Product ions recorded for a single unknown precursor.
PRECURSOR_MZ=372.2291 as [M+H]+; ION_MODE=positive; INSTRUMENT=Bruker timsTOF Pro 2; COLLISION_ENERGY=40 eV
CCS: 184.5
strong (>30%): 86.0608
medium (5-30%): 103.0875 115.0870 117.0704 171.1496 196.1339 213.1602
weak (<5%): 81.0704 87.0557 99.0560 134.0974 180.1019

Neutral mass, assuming [M+H]+: 372.2291 - 1.0073 = 371.2218 Da.
Formula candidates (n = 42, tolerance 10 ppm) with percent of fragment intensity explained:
C18H30FN3O4 -0.6 ppm, 100%
C14H29N9OS +0.7 ppm, 100%
C21H29N3O3 +2.5 ppm, 100%
C16H30ClN7O +4.8 ppm, 100%
Tie-break: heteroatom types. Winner C21H29N3O3 (+2.5 ppm, RDBE 9); runner-up C18H30FN3O4 needs more element kinds.
Interpreting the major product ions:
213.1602 C11H21N2O2+, loss of C10H9NO
196.1339 C11H18NO2+, loss of C10H12N2O
171.1496 C9H19N2O+, loss of C12H11NO2
115.0870 C5H11N2O+, loss of C16H19NO2
86.0608 C4H8NO+, loss of C17H22N2O2
Assign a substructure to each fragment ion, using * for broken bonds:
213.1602 *N1CCN(C(C)=O)C2(CCOCC2)CC1
196.1339 *CCN(C(C)=O)C1(CC*)CCOCC1
171.1496 *N1CCN(*)C2(CCOCC2)CC1
86.0608 *CCN(*)C(C)=O
Note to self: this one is CC(=O)N1CCN(C(=O)NC2Cc3ccccc3C2)CCC12CCOCC2, C21H29N3O3.
